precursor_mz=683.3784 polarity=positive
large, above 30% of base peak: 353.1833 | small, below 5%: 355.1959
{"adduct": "[2M+Na]+", "neutral_mass": "330.1943", "formula": "C19H26N2O3", "fragments": "353.1833 C19H26N2NaO3+", "instrument": "Bruker timsTOF Pro 2", "collision_energy": "60 eV", "ccs": "267.0"}
